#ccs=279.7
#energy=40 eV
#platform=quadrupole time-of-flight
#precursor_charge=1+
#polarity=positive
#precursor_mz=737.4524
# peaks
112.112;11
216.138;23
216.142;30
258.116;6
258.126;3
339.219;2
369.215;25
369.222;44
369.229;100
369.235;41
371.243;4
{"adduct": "[2M+H]+", "neutral_mass": "368.2212", "formula": "C21H28N4O2", "precursor_ion": "C42H57N8O4+", "smiles": "Cc1nn(C)cc1CC(=O)NC1CC2(CCN(C)CC2)Oc2ccccc21"}
